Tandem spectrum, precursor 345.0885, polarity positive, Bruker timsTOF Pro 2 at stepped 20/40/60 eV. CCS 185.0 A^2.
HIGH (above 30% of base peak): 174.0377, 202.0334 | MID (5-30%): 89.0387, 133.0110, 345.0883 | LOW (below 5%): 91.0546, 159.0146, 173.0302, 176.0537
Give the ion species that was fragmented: [M+H]+. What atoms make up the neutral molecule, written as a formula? C15H15F3N2O2S. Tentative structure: C(CNC(=O)c1cccc(-c2csc(C)n2)c1)C(O)C(F)(F)F.
